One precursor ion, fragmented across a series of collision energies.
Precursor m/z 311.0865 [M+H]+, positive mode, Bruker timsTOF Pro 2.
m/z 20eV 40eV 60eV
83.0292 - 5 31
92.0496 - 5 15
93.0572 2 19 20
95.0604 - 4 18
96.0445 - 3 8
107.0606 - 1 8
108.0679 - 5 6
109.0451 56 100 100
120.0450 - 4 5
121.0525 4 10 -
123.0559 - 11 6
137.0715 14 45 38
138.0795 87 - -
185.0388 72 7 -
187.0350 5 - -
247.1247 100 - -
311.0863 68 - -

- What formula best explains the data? C14H15FN2O3S
- Structure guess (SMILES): COc1ccc(C)nc1NS(=O)(=O)Cc1cccc(F)c1
- Name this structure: 1-(3-fluorophenyl)-N-(3-methoxy-6-methylpyridin-2-yl)methanesulfonamide
